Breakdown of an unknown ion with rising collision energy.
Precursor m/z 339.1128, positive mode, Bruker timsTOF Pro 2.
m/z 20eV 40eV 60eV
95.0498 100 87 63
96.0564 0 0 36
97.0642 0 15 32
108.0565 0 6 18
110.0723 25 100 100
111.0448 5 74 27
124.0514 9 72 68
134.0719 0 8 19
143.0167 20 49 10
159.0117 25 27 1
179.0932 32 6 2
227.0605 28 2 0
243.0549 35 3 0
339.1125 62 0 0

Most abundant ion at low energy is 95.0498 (C6H7O+); at high energy it is 110.0723 (C5H8N3+).
{"adduct": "[M+H]+", "formula": "C14H18N4O4S", "smiles": "Cc1cc(S(=O)(=O)NC2CCN(c3ccn(C)n3)C2=O)c(C)o1", "name": "2,5-dimethyl-N-[1-(1-methyl-1H-pyrazol-3-yl)-2-oxopyrrolidin-3-yl]furan-3-sulfonamide"}
